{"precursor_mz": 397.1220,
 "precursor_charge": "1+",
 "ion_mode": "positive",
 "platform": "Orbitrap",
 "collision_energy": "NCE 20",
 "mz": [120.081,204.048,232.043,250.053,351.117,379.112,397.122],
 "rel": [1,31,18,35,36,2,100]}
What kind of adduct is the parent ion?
[M+H]+
What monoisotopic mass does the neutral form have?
396.1144
Based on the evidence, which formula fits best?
C21H20N2O4S
Note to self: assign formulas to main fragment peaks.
351.117 C20H19N2O2S+, 232.043 C12H10NO2S+, 204.048 C11H10NOS+
Output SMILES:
COc1ccccc1-c1nc(CC(=O)NC(Cc2ccccc2)C(=O)O)cs1
